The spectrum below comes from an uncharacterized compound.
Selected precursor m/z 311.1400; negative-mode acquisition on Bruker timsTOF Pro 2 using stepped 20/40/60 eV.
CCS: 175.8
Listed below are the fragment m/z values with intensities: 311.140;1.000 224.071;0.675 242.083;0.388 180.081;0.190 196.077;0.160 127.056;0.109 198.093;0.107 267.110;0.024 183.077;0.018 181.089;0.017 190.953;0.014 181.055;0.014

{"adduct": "[M-H]-", "formula": "C18H20N2O3", "smiles": "CC(NC(=O)c1cccc2ccccc12)C(=O)N1CCOCC1"}
